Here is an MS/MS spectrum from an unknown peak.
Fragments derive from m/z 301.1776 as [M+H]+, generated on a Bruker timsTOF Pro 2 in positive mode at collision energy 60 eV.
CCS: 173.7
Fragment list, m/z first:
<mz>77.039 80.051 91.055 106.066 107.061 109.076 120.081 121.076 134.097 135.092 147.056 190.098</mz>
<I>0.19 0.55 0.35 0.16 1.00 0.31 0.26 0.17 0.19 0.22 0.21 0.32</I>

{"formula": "C15H20N6O", "groups": "amide, tertiary amine, piperidine, pyrazole", "smiles": "Cc1cnc(CN2CCCC(c3cc(C(N)=O)[nH]n3)C2)cn1"}
